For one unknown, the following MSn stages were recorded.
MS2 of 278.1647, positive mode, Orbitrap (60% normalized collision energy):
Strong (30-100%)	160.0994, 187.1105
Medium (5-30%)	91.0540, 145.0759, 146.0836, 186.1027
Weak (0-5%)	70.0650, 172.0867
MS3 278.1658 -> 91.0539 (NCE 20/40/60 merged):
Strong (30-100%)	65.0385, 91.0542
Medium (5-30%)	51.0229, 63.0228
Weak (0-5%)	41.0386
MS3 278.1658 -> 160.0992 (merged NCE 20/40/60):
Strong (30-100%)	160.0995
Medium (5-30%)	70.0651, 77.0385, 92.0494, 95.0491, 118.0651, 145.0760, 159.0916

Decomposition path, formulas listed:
C18H20N3+ -(C11H13N3)-> C7H7+
adduct	[M+H]+
formula	C18H19N3
smiles	Cc1nc(-c2cccc(NCc3ccccc3)c2)[nH]c1C
